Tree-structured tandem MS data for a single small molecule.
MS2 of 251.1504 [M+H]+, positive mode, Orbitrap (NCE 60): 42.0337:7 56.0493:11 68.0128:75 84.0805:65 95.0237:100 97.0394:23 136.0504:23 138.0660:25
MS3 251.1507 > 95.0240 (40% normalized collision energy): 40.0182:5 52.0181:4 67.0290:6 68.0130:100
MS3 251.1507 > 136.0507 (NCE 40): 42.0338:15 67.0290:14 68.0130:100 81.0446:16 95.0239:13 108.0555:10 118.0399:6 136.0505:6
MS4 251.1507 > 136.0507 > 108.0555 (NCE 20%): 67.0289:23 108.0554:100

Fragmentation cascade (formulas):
C12H19N4O2+ -(C6H13NO)-> C6H6N3O+ -(CO)-> C5H6N3+
formula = C12H18N4O2
name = 5-(3-methoxypiperidine-1-carbonyl)-2-methylpyrimidin-4-amine
smiles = COC1CCCN(C(=O)c2cnc(C)nc2N)C1
